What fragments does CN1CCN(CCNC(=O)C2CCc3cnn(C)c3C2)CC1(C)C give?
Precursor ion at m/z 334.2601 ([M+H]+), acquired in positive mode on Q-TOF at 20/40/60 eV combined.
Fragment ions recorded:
strong (>30%): 135.0925 206.1298 334.2617
medium (5-30%): 98.0609 162.1035
weak (<5%): 129.1397 277.2027
Collision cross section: 177.5
